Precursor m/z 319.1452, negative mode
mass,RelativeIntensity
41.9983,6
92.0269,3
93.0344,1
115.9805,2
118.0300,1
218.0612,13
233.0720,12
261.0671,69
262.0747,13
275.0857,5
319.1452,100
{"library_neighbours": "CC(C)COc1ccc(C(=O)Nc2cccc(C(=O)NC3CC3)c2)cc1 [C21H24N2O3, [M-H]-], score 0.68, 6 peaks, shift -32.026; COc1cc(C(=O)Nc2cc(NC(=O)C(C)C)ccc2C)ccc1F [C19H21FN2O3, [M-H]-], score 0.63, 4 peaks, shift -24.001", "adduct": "[M-H]-", "formula": "C20H20N2O2", "smiles": "CC(C)COc1ccc(C(=O)Nc2cccc3ncccc23)cc1", "instrument": "Orbitrap ID-X", "collision_energy": "NCE 20/45/60 merged"}
